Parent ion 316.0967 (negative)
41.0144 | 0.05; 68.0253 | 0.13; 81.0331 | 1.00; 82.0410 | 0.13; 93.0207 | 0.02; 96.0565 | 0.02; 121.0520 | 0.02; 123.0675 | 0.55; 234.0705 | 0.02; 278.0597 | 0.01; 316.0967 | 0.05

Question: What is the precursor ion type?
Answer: [M-H]-
Question: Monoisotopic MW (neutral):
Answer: 317.1043
Question: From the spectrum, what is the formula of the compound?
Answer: C15H16ClN5O
Question: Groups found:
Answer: urea, benzene ring, aryl chloride
Question: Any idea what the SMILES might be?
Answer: N(C(=O)N1CCn2cnnc2C1)C1CCc2c(Cl)cccc21
Question: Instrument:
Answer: Orbitrap ID-X, MSn scans merged into one pseudo-MS2
Question: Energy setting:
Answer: merged NCE 15/20/40/60
